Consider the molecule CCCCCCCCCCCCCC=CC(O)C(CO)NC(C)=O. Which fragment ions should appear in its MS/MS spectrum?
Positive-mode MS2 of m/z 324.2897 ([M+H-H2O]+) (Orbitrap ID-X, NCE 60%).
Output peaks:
55.054 [19%]
56.049 [28%]
57.070 [11%]
60.044 [9%]
67.054 [21%]
69.070 [10%]
79.054 [21%]
81.057 [8%]
81.070 [13%]
82.065 [100%]
91.054 [5%]
93.070 [13%]
95.073 [16%]
95.085 [9%]
96.080 [23%]
264.269 [17%]
